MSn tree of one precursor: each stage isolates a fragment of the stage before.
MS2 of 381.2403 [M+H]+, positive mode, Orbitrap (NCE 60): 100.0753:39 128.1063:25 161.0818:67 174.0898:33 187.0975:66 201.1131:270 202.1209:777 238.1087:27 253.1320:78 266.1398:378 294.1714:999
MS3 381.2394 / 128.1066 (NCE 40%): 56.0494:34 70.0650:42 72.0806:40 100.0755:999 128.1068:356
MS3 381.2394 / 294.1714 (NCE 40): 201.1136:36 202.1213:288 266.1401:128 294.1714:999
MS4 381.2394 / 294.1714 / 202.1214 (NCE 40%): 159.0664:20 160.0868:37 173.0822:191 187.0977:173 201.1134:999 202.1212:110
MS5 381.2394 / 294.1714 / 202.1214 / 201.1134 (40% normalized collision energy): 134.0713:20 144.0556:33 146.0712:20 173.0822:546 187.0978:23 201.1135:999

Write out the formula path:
C21H29N6O+, minus C14H15N5 gives C7H14NO+
C21H29N6O+, minus C4H9NO gives C17H20N5+, minus C6H6N gives C11H14N4+, minus H gives C11H13N4+
Top-ranked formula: C21H28N6O. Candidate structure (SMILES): Cc1c(C)n(Cc2ccncc2)c2ncnc(NCCCN3CCOCC3)c12.
